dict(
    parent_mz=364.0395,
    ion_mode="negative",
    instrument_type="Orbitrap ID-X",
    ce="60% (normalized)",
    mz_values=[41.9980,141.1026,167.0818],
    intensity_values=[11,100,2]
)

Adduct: [M+Cl]-
Formula: C14H17Cl2N3O2
Smiles: O=C(NNC(=O)C1CCCCC1)Nc1ccc(Cl)c(Cl)c1
